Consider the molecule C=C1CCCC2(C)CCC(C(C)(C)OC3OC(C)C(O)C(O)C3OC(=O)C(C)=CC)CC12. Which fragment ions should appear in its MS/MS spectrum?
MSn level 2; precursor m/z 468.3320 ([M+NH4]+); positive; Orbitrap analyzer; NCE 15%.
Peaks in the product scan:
mz,intensity
229.107,100
211.097,37
205.195,32
149.132,2
83.049,3
